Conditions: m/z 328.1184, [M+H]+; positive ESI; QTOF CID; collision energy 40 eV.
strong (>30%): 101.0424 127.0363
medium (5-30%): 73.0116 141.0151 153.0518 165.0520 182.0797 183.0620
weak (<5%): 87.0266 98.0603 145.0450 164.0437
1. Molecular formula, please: C16H19F2NO2S
2. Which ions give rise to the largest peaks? 183.0620 C10H9F2O+; 165.0520 C10H7F2+; 153.0518 C9H7F2+; 145.0450 C10H6F+; 141.0151 C7H3F2O+; 127.0363 C7H5F2+; 101.0424 C5H9S+; 73.0116 C3H5S+
3. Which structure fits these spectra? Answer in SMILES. c1cc(F)c(F)cc1C1OCCC1NC(=O)C1(SC)CCC1
